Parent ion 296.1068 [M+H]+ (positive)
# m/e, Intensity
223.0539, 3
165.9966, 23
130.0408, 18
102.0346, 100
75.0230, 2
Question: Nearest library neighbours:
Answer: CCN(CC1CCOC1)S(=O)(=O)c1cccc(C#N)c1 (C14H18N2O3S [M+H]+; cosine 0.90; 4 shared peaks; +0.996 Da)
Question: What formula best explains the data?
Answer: C13H17N3O3S
Question: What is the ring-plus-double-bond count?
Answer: 7
Question: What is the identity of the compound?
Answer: N-ethyl-2-(N-ethyl-3-cyanobenzenesulfonamido)acetamide
Question: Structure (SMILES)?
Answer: CCNC(=O)CN(CC)S(=O)(=O)c1cccc(C#N)c1
Question: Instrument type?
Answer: Bruker timsTOF Pro 2
Question: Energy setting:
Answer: 40 eV
Question: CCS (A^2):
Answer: 169.2
